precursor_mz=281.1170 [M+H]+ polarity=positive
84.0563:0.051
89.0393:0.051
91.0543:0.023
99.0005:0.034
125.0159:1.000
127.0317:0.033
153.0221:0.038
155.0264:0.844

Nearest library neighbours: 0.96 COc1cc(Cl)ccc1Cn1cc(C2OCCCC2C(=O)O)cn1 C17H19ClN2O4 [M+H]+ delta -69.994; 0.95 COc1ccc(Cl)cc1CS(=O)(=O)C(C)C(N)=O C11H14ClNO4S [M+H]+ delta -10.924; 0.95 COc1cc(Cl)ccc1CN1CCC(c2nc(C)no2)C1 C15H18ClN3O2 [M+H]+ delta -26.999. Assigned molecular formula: C13H17ClN4O. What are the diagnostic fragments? 125.0159 = chlorobenzyl, 91.0543 = benzyl/tropylium. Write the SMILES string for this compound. COc1cc(Cl)ccc1CNC(C)c1ncnn1C. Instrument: Bruker timsTOF Pro 2. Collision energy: 40 eV. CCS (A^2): 164.4.
